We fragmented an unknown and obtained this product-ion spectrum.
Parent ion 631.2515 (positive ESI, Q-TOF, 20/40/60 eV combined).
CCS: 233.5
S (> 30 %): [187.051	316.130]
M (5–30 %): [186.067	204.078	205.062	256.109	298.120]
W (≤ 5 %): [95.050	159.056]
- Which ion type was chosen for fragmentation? [2M+H]+
- Monoisotopic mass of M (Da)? 315.1219
- Report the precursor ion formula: C32H35N6O8+
- Assign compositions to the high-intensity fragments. 316.130 C16H18N3O4+; 204.078 C10H10N3O2+; 187.051 C10H7N2O2+
- The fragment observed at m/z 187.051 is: C10H7N2O2+
- Proposed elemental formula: C16H17N3O4
- From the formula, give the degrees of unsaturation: 10
- Which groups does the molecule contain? carboxylic acid, amide, benzene ring, imidazole
- Assigned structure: O=C(O)CC1(NC(=O)c2cccc(-n3cc[nH]c3=O)c2)CCC1
